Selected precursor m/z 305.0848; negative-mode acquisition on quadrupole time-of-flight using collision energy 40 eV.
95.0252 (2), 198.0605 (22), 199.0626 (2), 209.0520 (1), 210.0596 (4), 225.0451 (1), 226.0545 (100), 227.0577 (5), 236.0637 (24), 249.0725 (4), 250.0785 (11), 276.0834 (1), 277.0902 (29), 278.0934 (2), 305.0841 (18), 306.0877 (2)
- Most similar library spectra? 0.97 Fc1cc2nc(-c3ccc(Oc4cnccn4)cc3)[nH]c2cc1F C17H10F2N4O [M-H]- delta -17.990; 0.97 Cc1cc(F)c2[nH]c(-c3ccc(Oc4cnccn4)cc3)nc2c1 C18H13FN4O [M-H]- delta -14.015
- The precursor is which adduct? [M-H]-
- Suggest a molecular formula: C17H11FN4O
- Can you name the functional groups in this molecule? benzene ring; imidazole; aryl fluoride
- Translate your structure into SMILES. Fc1ccc2nc(-c3ccc(Oc4cnccn4)cc3)[nH]c2c1
- What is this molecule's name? 6-fluoro-2-[4-(pyrazin-2-yloxy)phenyl]-1H-1,3-benzodiazole
